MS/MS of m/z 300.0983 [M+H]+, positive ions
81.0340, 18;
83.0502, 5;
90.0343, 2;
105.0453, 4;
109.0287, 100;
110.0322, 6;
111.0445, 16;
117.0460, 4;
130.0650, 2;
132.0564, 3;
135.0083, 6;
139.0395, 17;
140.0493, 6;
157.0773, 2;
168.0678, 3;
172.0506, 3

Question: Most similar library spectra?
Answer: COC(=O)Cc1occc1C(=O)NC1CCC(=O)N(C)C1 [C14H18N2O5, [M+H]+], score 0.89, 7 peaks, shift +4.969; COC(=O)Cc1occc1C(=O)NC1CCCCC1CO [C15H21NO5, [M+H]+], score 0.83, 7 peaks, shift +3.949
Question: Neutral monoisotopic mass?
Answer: 299.0906
Question: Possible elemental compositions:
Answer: C15H13N3O4 (+1.4 ppm), C11H17F3NO3P (+4.0 ppm), C9H22N3O2PS2 (+6.4 ppm), C14H16F2NO2P (+7.9 ppm); 40 CHNOPSFCl formulas within 10 ppm
Question: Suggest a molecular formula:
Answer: C15H13N3O4
Question: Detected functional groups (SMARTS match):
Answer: ester; amide; methoxy; benzene ring; furan; pyrazole
Question: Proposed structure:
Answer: COC(=O)Cc1occc1C(=O)Nc1ccc2[nH]ncc2c1
Question: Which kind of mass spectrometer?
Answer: Bruker timsTOF Pro 2
Question: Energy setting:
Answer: 60 eV
Question: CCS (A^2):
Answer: 176.2
